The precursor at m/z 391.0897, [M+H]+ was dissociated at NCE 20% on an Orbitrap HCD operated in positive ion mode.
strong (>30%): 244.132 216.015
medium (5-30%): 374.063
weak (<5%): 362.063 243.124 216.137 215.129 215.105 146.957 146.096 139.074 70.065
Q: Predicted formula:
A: C17H18N4O3S2
Q: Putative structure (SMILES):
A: NCc1ccc(-c2noc(C3CCCN3S(=O)(=O)c3cccs3)n2)cc1
